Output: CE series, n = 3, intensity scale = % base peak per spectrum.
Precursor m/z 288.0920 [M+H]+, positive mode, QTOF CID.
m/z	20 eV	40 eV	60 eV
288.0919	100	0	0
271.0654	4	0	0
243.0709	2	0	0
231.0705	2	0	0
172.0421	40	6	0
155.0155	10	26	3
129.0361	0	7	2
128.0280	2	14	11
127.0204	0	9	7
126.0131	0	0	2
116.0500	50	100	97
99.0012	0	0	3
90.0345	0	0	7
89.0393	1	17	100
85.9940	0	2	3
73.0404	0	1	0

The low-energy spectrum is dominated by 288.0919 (C13H14N5OS+), the high-energy spectrum by 89.0393 (C7H5+).
1. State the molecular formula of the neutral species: C13H13N5OS
2. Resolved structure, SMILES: Cc1nnc(SCc2ccc(C#N)cc2)n1CC(N)=O
3. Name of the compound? 2-(3-{[(4-cyanophenyl)methyl]sulfanyl}-5-methyl-4H-1,2,4-triazol-4-yl)acetamide
